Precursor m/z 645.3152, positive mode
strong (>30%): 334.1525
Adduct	[2M+Na]+
Formula	C18H21N3O2
Fragments	334.1525 C18H21N3NaO2+
Instrument	Bruker timsTOF Pro 2
Collision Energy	20 eV
Ccs	274.1
